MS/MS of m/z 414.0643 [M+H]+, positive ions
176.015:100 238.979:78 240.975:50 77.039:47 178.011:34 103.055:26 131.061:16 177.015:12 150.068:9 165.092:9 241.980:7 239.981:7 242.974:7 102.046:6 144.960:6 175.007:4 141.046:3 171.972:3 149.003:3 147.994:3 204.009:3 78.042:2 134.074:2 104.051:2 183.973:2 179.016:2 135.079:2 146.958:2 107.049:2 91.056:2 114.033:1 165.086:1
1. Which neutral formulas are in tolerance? C18H13Cl2N7O (+2.8 ppm), C12H18F2N5O3PS2 (+3.3 ppm), C21H9ClFN7 (-5.3 ppm), C9H16F4N5O5PS (+5.9 ppm), C13H21ClF4NO3PS (-8.3 ppm); 237 CHNOPSFCl formulas within 10 ppm
2. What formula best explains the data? C18H13Cl2N7O
3. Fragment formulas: 238.979 C10H5Cl2N2O+; 144.960 C6H3Cl2+; 77.039 C6H5+
4. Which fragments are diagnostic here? 77.039 = phenyl
5. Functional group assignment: amide, benzene ring, pyrazole, aryl chloride
6. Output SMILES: O=C(NC(c1ccccc1)c1nn[nH]n1)c1ccn(-c2ccc(Cl)cc2Cl)n1
7. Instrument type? Bruker timsTOF Pro 2
8. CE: 60 eV
9. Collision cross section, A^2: 199.0
